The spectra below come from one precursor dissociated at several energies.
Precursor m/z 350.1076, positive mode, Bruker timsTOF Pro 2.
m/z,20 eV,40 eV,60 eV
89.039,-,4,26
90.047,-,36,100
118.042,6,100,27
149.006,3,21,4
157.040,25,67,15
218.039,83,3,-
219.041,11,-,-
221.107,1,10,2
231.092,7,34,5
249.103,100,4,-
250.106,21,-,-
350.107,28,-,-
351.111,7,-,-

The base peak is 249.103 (C16H13N2O+) when the collision energy is low and 90.047 (C7H6+) when it is high.
- The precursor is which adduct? [M+H]+
- Empirical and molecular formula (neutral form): C18H15N5OS
- Compound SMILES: Cc1ccc(C#N)cc1NC(=O)c1ccc(CSc2nnc[nH]2)cc1
